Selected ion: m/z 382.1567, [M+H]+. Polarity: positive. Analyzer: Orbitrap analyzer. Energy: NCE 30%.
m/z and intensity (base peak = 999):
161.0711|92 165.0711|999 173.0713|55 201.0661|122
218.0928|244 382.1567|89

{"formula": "C21H20FN3O3", "smiles": "c1(F)cc2c(cc1OC)C(NC(=O)Cn1c(C)nc3ccccc3c1=O)CC2"}
